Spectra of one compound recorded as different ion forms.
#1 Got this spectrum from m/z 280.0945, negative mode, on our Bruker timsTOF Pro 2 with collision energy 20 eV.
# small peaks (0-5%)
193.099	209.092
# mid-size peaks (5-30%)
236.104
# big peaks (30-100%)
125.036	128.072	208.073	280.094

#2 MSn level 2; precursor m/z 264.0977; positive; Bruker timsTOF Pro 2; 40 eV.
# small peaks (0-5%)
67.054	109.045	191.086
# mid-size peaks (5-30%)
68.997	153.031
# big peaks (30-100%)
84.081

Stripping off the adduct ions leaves 281.1018 from 280.0945 as [M-H]-; 281.1010 from 264.0977 as [M+H-H2O]+.
FORMULA	C12H15N3O5
FRAGMENTS	from the [M-H]- precursor, 236.104 C11H14N3O3-; 208.073 C9H10N3O3-; 128.072 C6H10NO2-; 125.036 C5H5N2O2-
SMILES	CC(C(=O)O)N(C(=O)c1c[nH]c(=O)n(C)c1=O)C1CC1
